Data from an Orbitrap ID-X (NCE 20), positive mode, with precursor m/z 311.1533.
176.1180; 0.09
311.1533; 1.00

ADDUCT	[M+H]+
FORMULA	C14H22N4O2S
PRECURSOR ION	C14H23N4O2S+
FRAGMENTS	176.1180 C10H14N3+
GROUPS	sulfonamide, pyrrolidine, pyrimidine
SMILES	Cc1cc(C)nc(N2CCC(N(C)S(=O)(=O)C3CC3)C2)n1
